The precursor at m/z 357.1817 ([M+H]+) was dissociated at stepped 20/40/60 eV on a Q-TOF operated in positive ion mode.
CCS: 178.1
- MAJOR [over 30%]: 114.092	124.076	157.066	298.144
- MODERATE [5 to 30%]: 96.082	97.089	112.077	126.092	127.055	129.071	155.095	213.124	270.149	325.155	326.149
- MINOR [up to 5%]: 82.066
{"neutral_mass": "356.1736", "formula": "C20H24N2O4", "fragments": "325.155 C19H21N2O3+, 298.144 C18H20NO3+, 270.149 C17H20NO2+, 157.066 C11H9O+, 129.071 C10H9+, 127.055 C10H7+, 124.076 C7H10NO+, 114.092 C6H12NO+", "smiles": "CNC(=O)C1(COC)CCCN1C(=O)COc1cccc2ccccc12"}
